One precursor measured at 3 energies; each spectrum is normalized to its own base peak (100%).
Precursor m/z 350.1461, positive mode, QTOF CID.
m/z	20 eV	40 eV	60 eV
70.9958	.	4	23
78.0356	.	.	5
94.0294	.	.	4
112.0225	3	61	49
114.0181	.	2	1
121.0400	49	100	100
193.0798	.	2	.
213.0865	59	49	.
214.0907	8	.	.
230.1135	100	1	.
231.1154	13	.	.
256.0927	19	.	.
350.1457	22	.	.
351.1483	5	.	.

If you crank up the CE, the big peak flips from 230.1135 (C10H17FN3S+) to 121.0400 (C6H5N2O+).
Q: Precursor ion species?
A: [M+H]+
Q: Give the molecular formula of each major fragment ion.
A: 256.0927 C11H15FN3OS+; 230.1135 C10H17FN3S+; 213.0865 C10H14FN2S+; 121.0400 C6H5N2O+
Q: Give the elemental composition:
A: C16H20FN5OS
Q: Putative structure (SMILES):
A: Cc1nc(CN2CC(F)CC2CNC(=O)Nc2cccnc2)cs1
